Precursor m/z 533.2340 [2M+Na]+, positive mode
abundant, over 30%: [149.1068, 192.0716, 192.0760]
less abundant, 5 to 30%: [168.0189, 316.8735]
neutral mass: 255.1219
formula: C11H17N3O4
precursor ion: C22H34N6NaO8+
fragments: 192.0760 C9H10N3O2+
smiles: COCCC(=O)Nc1cnn(C(C)(C)C(=O)O)c1
instrument: Bruker timsTOF Pro 2
collision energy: 60 eV
ccs: 218.6
